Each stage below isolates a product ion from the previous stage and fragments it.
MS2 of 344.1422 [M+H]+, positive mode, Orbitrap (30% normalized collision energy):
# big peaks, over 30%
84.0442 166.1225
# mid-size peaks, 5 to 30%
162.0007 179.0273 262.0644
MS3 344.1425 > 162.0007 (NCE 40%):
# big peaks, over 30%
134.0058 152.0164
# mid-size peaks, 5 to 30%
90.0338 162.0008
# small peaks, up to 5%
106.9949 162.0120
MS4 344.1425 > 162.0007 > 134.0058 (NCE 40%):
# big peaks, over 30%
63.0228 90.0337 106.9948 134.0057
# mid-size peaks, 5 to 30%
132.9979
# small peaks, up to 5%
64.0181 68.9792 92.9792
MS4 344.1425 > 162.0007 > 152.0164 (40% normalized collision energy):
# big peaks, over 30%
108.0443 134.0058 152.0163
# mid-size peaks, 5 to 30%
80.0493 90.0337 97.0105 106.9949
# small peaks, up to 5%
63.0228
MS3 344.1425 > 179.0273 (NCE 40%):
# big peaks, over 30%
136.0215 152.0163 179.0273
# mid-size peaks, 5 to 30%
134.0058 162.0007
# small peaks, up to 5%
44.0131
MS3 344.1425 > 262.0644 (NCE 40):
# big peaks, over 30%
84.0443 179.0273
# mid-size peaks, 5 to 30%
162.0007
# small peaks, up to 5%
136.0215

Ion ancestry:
C18H22N3O2S+ -(C10H18N2O)-> C8H4NOS+ -(CO)-> C7H4NS+
C18H22N3O2S+ -(C10H15NO)-> C8H7N2OS+
C18H22N3O2S+ -(C6H10)-> C12H12N3O2S+
Formula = C18H21N3O2S
Smiles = O=C(NC1CC(=O)N(C2CCCCC2)C1)c1cnc2ccsc2c1
Name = N-(1-cyclohexyl-5-oxopyrrolidin-3-yl)thieno[3,2-b]pyridine-6-carboxamide
